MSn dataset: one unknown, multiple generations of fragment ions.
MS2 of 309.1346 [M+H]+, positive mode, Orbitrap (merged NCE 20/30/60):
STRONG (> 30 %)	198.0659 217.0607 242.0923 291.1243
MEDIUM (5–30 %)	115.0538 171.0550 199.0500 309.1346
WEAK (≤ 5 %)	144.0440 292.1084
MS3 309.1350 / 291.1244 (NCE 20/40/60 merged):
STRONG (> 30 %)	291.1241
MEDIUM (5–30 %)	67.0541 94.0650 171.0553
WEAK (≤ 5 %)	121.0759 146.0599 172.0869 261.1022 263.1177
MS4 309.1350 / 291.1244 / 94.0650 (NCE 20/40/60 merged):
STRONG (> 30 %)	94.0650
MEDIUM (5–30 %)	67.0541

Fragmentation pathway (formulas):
C17H17N4O2+, minus H2O gives C17H15N4O+, minus C11H7N3O gives C6H8N+
Question: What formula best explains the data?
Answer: C17H16N4O2
Question: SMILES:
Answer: O=C(NCCn1cccc1)c1[nH]nc2c1COc1ccccc1-2
